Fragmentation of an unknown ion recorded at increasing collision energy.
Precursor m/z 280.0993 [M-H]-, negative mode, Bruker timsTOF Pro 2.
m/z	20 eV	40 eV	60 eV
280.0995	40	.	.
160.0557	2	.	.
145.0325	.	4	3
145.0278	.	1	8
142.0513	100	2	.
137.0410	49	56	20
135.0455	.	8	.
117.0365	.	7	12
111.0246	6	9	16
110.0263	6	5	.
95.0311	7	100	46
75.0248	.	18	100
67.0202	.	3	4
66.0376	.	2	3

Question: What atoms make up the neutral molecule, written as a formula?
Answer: C14H16FNO4
Question: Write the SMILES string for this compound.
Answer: COc1cccc(F)c1C(C)NC(=O)C1CC1C(=O)O
